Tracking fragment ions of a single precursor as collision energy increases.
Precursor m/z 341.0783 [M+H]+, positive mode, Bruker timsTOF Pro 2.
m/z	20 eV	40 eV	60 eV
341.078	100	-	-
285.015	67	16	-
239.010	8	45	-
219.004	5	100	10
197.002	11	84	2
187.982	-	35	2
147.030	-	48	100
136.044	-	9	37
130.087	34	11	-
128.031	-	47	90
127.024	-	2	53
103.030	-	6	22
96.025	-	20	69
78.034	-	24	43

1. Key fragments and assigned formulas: 285.015 C8H8F3N2O4S+; 239.010 C7H6F3N2O2S+; 219.004 C7H5F2N2O2S+; 197.002 C7H5N2O3S+; 136.044 C4H10NO2S+; 130.087 C6H12NO2+; 78.034 C5H4N+
2. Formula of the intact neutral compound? C12H15F3N2O4S
3. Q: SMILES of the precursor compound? CCC(C)N(CC(=O)O)S(=O)(=O)c1cccnc1C(F)(F)F
